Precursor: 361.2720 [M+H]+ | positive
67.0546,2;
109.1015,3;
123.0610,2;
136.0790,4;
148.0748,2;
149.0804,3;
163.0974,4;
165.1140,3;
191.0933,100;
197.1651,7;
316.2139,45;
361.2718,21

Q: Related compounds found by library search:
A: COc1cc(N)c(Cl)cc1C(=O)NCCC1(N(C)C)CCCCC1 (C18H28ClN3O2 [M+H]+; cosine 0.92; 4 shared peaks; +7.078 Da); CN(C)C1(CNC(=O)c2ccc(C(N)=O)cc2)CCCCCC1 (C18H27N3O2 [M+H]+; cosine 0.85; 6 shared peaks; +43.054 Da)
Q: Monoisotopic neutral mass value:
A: 360.2638
Q: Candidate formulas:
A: C19H32N6O (+2.7 ppm), C21H38F2S (-4.2 ppm), C23H36O3 (-4.8 ppm), C14H32F4N6 (+6.3 ppm), C18H36N2O5 (+6.4 ppm); 14 CHNOPSFCl formulas within 10 ppm
Q: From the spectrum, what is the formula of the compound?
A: C19H32N6O
Q: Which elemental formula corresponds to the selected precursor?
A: C19H33N6O+
Q: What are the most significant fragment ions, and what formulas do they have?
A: 316.2139 C17H26N5O+, 197.1651 C11H21N2O+, 191.0933 C9H11N4O+
Q: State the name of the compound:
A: N-{[1-(dimethylamino)cycloheptyl]methyl}-4,5,7-trimethyl-4H,7H-[1,2,4]triazolo[1,5-a]pyrimidine-6-carboxamide
Q: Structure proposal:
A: CC1C(C(=O)NCC2(N(C)C)CCCCCC2)=C(C)N(C)c2ncnn21
Q: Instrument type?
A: Bruker timsTOF Pro 2
Q: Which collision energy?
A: stepped 20/40/60 eV
Q: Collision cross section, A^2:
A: 193.9
